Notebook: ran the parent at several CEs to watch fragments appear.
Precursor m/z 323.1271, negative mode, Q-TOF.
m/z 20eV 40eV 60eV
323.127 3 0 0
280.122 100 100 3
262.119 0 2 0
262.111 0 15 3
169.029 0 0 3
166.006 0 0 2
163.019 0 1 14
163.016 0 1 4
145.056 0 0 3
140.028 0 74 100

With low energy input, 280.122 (C14H19ClN3O-) is the prominent product ion; with high energy input, 140.028 (C7H7ClN-) is.
Ion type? [M-H]-
Which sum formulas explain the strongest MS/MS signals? 280.122 C14H19ClN3O-; 262.111 C14H17ClN3-; 140.028 C7H7ClN-
Chemical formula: C15H21ClN4O2
Output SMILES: Cc1cc(Cl)ccc1NC(=O)CN1CCCN(C(N)=O)CC1
